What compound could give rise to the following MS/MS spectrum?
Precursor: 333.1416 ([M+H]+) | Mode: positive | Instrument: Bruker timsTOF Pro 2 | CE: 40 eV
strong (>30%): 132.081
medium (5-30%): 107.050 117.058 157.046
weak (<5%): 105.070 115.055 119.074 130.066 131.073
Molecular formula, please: C18H18F2N2O2. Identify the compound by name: N-{[4-(difluoromethoxy)phenyl]methyl}-2-(2,3-dihydro-1H-indol-1-yl)acetamide. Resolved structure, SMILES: O=C(CN1CCc2ccccc21)NCc1ccc(OC(F)F)cc1.
